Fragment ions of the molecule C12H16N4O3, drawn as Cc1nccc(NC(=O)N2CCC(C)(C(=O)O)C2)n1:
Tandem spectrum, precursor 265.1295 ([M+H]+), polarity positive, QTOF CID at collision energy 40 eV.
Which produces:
large | 136.0508 [C6H6N3O+] / 84.0811 [C5H10N+]
medium | 110.0706 [C5H8N3+] / 128.0709 [C6H10NO2+]
small | 95.0242 [C4H3N2O+] / 112.0761 [C6H10NO+] / 82.0657 [C5H8N+] / 93.0451 [C5H5N2+] / 85.0652 [C5H9O+] / 67.0548 [C5H7+]
Collision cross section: 165.1
